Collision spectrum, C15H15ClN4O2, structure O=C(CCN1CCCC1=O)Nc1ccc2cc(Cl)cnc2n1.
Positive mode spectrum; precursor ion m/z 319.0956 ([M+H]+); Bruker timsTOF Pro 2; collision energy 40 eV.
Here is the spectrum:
x=98.0604, I=1.00 / x=180.0327, I=0.33 / x=140.0710, I=0.11 / x=70.0659, I=0.08 / x=234.0435, I=0.06 / x=192.0326, I=0.06 / x=181.0172, I=0.03 / x=163.0058, I=0.03
